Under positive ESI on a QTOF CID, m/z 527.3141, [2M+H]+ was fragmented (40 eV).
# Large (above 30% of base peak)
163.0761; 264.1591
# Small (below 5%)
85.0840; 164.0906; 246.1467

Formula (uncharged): C15H21NO3. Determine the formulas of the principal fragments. 264.1591 C15H22NO3+, 163.0761 C10H11O2+. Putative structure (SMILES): COc1c(C)cc(C(=O)N2CCCC2CO)cc1C.
